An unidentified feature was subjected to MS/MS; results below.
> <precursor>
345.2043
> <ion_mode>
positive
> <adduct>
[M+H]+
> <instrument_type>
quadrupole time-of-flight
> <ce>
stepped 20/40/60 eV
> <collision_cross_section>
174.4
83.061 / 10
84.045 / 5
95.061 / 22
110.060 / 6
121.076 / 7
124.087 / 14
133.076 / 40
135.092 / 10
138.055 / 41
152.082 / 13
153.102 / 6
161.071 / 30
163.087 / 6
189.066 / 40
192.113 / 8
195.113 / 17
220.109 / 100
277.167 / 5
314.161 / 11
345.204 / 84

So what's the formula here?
C17H24N6O2
Enter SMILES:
CN(CCn1cccn1)C(=O)C1CCC(=O)N(C)C1c1nccn1C
Q: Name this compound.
(2S,3S)-N,1-dimethyl-2-(1-methyl-1H-imidazol-2-yl)-6-oxo-N-[2-(1H-pyrazol-1-yl)ethyl]piperidine-3-carboxamide
